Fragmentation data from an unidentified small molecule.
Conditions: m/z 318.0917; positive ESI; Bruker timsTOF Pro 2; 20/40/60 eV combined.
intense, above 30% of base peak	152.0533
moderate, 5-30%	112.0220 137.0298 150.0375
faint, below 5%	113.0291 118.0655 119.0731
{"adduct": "[M+H]+", "formula": "C15H15N3O3S", "name": "6-{[cyclopropyl(4-methyl-1,3-thiazol-2-yl)methyl]carbamoyl}pyridine-2-carboxylic acid", "smiles": "Cc1csc(C(NC(=O)c2cccc(C(=O)O)n2)C2CC2)n1"}
